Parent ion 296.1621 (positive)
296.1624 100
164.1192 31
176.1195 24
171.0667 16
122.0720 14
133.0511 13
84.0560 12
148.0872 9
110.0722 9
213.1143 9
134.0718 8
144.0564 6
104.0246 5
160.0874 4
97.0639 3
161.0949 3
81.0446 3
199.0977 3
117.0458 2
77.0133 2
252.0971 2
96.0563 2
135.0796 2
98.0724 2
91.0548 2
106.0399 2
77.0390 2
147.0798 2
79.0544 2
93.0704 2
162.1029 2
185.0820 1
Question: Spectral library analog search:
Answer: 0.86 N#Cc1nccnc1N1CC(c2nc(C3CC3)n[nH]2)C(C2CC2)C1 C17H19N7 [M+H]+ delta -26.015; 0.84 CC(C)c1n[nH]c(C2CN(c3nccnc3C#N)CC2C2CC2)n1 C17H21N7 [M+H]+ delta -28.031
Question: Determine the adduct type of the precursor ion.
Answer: [M+H]+
Question: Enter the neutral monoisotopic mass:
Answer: 295.1545
Question: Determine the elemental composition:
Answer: C15H17N7
Question: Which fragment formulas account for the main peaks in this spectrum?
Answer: 176.1195 C10H14N3+; 171.0667 C9H7N4+; 164.1192 C9H14N3+; 148.0872 C8H10N3+; 133.0511 C6H5N4+; 122.0720 C6H8N3+; 110.0722 C5H8N3+; 84.0560 C3H6N3+
Question: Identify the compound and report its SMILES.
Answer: Cc1n[nH]c(C2CN(c3ccnc(C#N)n3)CC2C2CC2)n1
Question: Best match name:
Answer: rac-4-[(3R,4R)-3-cyclopropyl-4-(3-methyl-1H-1,2,4-triazol-5-yl)pyrrolidin-1-yl]pyrimidine-2-carbonitrile
Question: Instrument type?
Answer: Bruker timsTOF Pro 2
Question: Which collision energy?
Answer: stepped 20/40/60 eV
Question: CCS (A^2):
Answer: 167.8
